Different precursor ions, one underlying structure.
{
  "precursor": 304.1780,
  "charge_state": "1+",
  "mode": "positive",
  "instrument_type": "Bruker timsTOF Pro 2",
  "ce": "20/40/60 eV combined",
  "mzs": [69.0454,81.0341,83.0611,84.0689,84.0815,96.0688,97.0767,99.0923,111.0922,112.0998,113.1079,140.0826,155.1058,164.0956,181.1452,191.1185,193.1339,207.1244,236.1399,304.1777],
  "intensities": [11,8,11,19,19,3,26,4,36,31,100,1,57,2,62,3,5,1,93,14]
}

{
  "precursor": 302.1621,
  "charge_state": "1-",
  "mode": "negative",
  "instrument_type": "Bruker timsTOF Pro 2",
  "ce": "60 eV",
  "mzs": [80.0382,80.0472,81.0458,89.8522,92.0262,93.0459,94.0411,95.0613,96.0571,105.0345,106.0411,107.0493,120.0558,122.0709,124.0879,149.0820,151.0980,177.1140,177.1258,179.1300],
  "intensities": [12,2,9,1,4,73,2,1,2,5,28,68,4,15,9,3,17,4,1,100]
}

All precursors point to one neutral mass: 303.1707 from 304.1780 as [M+H]+, 303.1694 from 302.1621 as [M-H]-.
Elemental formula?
C15H21N5O2
Fragment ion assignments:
from the [M+H]+ precursor, 236.1399 C12H18N3O2+, 181.1452 C9H17N4+, 113.1079 C6H13N2+, 112.0998 C6H12N2+, 111.0922 C6H11N2+
Inferred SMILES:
CCN1CCN(C(=O)NCc2ccoc2)CC1c1ncc[nH]1
